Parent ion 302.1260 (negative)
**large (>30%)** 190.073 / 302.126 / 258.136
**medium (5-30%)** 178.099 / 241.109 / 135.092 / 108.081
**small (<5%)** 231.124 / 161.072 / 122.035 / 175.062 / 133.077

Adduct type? [M-H]-. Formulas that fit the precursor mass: C14H17N5O3 (+0.5 ppm), C9H17F4N5O2 (+4.7 ppm), C13H22ClN3O3 (-5.6 ppm), C12H16F3N5O (+8.5 ppm); 29 CHNOPSFCl formulas within 10 ppm. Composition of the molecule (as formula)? C14H17N5O3. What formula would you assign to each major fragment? 258.136 C13H16N5O-; 241.109 C13H13N4O-; 190.073 C8H8N5O-; 178.099 C9H12N3O-; 135.092 C8H11N2-. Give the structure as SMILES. O=C(O)Cn1cc(NC(=O)c2ccn(C3CCCC3)n2)cn1. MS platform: Bruker timsTOF Pro 2. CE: 20 eV. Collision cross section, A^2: 183.3.
